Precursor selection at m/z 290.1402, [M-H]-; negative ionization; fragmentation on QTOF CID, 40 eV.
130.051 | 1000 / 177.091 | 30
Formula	C16H21NO4
Smiles	Cc1ccc(CCCC(=O)N2CCOC(C(=O)O)C2)cc1
